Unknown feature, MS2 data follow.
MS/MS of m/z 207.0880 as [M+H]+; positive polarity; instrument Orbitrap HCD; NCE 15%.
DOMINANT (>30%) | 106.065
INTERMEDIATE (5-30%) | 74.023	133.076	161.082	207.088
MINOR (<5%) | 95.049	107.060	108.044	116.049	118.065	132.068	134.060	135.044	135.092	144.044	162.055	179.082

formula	C9H10N4O2
groups	carboxylic acid; primary amine; benzene ring
smiles	[N-]=[N+]=Nc1ccc(CC(N)C(=O)O)cc1
name	4-Azido-L-phenylalanine
